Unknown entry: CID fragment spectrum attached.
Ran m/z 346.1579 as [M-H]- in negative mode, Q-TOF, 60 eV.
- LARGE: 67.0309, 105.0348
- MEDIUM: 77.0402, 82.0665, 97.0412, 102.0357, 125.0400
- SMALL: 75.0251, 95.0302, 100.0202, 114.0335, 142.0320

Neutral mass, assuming [M-H]-: 346.1579 + 1.0073 = 347.1652 Da.
Formula: C18H22FN3O3, +1.9 ppm, RDBE 9 (one of 52 candidates at 10 ppm).
How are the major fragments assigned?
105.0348 C7H5O-, loss of C11H16FN3O2
97.0412 C4H5N2O-, loss of C14H16FNO2
95.0302 C6H4F-, loss of C12H17N3O3
77.0402 C6H5-, loss of C12H16FN3O3
Interpreted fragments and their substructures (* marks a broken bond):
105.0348 *c1ccc(CO)c(*)c1
95.0302 *c1ccc(*)c(F)c1
Spectrum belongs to 3-fluoro-4-(hydroxymethyl)-N-[(2S,3S)-2-[1-(propan-2-yl)-1H-pyrazol-5-yl]oxolan-3-yl]benzamide (C18H22FN3O3); structure given as CC(C)n1nccc1C1OCCC1NC(=O)c1ccc(CO)c(F)c1.
